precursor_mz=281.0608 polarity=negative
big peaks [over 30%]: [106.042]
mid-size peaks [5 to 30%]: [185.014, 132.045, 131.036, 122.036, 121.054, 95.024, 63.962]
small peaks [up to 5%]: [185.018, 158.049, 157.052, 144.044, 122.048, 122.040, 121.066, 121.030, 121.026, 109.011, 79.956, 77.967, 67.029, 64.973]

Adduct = [M-H]-
Neutral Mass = 282.0674
Candidate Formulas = C12H14N2O4S (+2.3 ppm), C15H11ClN4 (+3.0 ppm), C12H14F4OS (-7.3 ppm), C12H17ClF2OS (+8.5 ppm); 44 CHNOPSFCl formulas within 10 ppm
Formula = C12H14N2O4S
Fragments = 185.014 C7H7NO3S-; 106.042 C7H6O-; 95.024 C4H3N2O-; 63.962 O2S-
Rdbe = 7
Smiles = COc1ccc(S(=O)(=O)NCc2cocn2)c(C)c1
Instrument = Bruker timsTOF Pro 2
Collision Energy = 60 eV
Ccs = 162.8
